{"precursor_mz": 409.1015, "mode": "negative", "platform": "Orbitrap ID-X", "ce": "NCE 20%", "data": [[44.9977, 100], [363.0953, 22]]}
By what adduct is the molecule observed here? [M+HCOO]-
Neutral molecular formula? C16H20N4O2S2
Best-matching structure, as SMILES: c1(CNC(=O)C2CCC(C(=O)NCc3nccs3)CC2)nccs1
